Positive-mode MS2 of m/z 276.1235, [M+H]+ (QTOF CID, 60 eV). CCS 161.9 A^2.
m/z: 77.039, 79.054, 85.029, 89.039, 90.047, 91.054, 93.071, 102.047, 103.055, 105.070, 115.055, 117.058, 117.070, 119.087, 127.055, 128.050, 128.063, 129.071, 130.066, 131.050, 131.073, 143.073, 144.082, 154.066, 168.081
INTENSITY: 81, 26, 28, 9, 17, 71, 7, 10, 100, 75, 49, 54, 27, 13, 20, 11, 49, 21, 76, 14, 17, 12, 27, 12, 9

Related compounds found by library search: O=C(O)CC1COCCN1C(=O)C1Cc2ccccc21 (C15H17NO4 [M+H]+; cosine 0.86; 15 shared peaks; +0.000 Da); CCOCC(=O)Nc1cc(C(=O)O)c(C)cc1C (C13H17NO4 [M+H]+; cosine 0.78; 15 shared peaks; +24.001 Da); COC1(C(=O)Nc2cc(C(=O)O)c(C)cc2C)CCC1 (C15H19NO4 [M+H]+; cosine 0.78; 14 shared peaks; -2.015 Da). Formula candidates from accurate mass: C8H17N7O2S (-0.8 ppm), C15H17NO4 (+1.7 ppm), C13H19F2NOS (+2.5 ppm), C8H14FN7O3 (+7.3 ppm), C6H16F3N7S (+8.1 ppm); 18 CHNOPSFCl formulas within 10 ppm. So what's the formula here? C15H17NO4. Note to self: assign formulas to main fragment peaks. 130.066 C9H8N+; 117.058 C8H7N+; 115.055 C9H7+; 105.070 C8H9+; 103.055 C8H7+; 91.054 C7H7+; 85.029 C4H5O2+; 77.039 C6H5+. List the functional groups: carboxylic acid, amide, benzene ring, morpholine. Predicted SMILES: O=C(O)CC1CN(C(=O)C2Cc3ccccc32)CCO1.
